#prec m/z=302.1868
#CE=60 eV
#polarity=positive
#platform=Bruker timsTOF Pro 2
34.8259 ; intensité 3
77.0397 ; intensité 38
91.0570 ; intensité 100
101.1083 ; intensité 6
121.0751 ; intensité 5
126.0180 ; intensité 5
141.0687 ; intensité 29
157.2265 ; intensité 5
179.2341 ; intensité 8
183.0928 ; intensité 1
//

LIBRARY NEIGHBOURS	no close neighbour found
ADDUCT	[M+H]+
FORMULA	C17H23N3O2
PRECURSOR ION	C17H24N3O2+
FRAGMENTS	141.0687 C11H9+; 121.0751 C7H9N2+; 77.0397 C6H5+
SMILES	Cc1c(C2OCCC2NCc2ccc(CO)cc2)cnn1C
